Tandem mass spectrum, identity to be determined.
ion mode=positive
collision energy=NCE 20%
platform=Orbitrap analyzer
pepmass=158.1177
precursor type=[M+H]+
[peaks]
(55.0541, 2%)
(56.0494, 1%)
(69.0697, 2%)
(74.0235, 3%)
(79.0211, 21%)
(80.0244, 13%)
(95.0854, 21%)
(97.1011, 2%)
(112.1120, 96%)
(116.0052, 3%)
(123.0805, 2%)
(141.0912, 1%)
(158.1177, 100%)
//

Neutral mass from [M+H]+: 158.1177 - 1.0073 = 157.1104 Da.
If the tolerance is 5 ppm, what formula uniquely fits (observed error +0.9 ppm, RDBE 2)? C8H15NO2
Interpreting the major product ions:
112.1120 C7H14N+, loss of formic acid (or H2O + CO) (CH2O2)
95.0854 C7H11+, loss of CH5NO2
We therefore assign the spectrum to CC1CCC(C(=O)O)NC1C, a compound of formula C8H15NO2.
